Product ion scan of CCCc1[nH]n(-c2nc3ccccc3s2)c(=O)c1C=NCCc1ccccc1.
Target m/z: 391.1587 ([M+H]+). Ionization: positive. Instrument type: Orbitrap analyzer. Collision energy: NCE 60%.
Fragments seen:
strong (>30%): 105.0696 201.0116 270.0697
medium (5-30%): 68.0128 79.0539 151.0323 173.0167 176.0275 252.0585 285.0807
